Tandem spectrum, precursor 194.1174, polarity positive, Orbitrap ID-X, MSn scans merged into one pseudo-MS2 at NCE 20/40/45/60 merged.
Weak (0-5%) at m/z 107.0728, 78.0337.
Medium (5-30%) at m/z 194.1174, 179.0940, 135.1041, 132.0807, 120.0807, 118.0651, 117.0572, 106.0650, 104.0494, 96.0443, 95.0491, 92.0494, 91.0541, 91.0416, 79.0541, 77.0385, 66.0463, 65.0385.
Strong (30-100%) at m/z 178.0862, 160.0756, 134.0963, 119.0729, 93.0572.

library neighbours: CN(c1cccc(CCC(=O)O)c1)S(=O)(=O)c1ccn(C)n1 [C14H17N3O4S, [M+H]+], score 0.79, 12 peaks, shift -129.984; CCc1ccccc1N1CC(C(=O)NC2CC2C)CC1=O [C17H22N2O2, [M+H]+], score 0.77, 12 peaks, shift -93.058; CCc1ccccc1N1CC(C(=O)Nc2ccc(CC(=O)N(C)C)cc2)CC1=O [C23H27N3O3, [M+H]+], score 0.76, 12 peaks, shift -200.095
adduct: [M+H]+
neutral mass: 193.1103
formula: C11H15NO2
smiles: CC(C)c1ccc(C(=O)O)c(CC)n1
